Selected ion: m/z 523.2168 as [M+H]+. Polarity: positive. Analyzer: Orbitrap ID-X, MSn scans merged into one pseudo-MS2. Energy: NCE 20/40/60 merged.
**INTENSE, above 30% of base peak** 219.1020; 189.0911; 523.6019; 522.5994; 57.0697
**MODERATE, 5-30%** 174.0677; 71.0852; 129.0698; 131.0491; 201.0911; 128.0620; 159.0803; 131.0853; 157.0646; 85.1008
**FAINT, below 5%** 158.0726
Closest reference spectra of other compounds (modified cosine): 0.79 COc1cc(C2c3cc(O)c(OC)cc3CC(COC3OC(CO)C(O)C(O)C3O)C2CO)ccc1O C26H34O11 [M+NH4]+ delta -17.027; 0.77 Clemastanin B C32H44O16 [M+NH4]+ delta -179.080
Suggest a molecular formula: C26H34O11
Precursor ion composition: C26H35O11+
Which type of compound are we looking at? Lignans, neolignans and related compounds / Lignan glycosides
Identity: Isolariciresinol 9'-O-glucoside
Identify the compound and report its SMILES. COc1cc(C2c3cc(O)c(OC)cc3CC(CO)C2COC2OC(CO)C(O)C(O)C2O)ccc1O
It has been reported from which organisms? Sedum sarmentosum, Eucalyptus globulus and others
